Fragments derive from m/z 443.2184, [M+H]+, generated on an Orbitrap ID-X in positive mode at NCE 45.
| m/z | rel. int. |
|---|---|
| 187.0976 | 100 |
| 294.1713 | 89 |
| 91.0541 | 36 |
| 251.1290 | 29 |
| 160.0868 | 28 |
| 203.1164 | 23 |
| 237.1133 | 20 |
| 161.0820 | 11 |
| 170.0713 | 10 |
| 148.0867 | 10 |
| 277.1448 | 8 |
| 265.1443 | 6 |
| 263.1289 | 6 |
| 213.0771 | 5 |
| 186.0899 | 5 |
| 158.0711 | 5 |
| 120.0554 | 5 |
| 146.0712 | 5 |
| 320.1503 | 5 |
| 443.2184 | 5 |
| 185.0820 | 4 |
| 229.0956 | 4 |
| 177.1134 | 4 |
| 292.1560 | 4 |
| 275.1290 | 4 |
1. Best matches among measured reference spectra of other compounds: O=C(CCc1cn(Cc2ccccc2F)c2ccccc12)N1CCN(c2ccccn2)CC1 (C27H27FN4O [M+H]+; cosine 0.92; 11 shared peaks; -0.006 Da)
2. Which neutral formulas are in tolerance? C25H26N6O2 (-1.4 ppm), C24H30N2O6 (+1.7 ppm), C16H34N4O8S (+3.1 ppm), C22H27FN6O3 (-3.9 ppm), C18H31N6O5P (+4.0 ppm); 71 CHNOPSFCl formulas within 5 ppm
3. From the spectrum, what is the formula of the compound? C25H26N6O2
4. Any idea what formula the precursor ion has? C25H27N6O2+
5. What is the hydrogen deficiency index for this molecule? 16
6. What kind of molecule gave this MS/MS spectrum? Benzenoids / Benzene and substituted derivatives
7. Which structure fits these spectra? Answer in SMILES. c1cc(NC(=O)N2CCC3(C2)Nc2cccnc2N=C3NCc2ccccc2)ccc1OC
